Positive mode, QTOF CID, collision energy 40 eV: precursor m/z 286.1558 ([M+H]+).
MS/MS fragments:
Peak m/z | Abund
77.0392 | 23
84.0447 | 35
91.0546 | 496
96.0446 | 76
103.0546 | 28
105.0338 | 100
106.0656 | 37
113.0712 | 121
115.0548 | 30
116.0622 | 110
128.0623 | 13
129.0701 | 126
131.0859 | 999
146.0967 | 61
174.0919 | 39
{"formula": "C16H19N3O2", "groups": "urea, benzene ring, pyrrolidine", "smiles": "Cc1cc(CNC(=O)N2CCCC2c2ccccc2)no1"}
